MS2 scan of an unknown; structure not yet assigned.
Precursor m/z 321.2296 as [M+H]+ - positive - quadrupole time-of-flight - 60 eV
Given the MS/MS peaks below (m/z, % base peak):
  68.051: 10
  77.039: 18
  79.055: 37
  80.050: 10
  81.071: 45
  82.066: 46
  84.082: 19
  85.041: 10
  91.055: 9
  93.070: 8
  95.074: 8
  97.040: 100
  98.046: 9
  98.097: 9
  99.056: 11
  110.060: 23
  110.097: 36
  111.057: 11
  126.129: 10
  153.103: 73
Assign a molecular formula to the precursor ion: C17H29N4O2+. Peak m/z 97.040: C4H5N2O+. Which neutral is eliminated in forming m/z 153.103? C9H16N2O. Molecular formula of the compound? C17H28N4O2. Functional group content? tertiary amine; urea; pyrrolidine. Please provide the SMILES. CCc1cc(CNC(=O)N2CCC3CCC(C2)N3C(C)C)on1.
